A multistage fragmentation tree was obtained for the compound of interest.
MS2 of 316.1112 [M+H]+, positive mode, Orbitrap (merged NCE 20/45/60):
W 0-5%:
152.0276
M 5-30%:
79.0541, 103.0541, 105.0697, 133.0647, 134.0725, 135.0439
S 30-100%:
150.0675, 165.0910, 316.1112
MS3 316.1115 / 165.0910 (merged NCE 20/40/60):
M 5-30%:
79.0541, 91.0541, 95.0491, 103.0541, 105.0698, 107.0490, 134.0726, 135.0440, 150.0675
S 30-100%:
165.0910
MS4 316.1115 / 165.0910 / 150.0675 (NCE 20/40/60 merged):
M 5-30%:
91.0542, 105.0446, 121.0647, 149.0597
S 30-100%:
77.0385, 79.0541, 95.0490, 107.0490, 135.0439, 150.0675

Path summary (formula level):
C16H18N3O2S+, minus C6H5N3S gives C10H13O2+, minus CH3 gives C9H10O2+
Identify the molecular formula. C16H17N3O2S. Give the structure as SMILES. c1(OC)cc(CCNc2ncnc3sccc23)ccc1OC.
